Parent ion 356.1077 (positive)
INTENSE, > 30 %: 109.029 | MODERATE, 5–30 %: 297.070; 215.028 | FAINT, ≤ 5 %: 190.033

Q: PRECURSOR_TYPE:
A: [M+H]+
Q: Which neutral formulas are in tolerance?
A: C17H22ClNO3S (-1.3 ppm), C10H13F4N7O3 (-3.3 ppm), C18H17N3O3S (+3.8 ppm), C11H20ClFN5O3P (+7.9 ppm); 91 CHNOPSFCl formulas within 10 ppm
Q: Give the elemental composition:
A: C18H17N3O3S
Q: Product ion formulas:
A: 297.070 C16H13N2O2S+, 215.028 C11H7N2OS+, 109.029 C6H5O2+
Q: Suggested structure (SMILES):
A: CC(=O)NCc1ccc(-c2csc(NC(=O)c3occc3C)n2)cc1
Q: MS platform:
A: Bruker timsTOF Pro 2
Q: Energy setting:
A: 40 eV
